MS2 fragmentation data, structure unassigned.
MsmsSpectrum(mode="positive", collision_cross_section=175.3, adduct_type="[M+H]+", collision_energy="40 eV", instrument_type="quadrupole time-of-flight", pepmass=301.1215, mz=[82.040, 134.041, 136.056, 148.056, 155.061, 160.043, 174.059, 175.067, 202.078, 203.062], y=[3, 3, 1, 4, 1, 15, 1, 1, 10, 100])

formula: C14H13FN6O
smiles: Cc1cc(C(=O)NCc2nnc[nH]2)nn1-c1cccc(F)c1
